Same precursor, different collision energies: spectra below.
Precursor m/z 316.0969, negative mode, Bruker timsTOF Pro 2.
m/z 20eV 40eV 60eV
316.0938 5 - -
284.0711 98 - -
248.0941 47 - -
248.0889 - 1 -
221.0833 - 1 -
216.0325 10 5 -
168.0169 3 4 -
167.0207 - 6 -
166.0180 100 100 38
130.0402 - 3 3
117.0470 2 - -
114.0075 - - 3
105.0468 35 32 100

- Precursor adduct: [M-H]-
- Annotate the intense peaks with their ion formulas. 284.0711 C14H11ClN5-, 248.0941 C14H10N5-, 166.0180 C7H5ClN3-
- Empirical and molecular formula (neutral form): C15H16ClN5O
- 2D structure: COC1CC(c2ncc[nH]2)N(c2ncc(Cl)c(C)c2C#N)C1
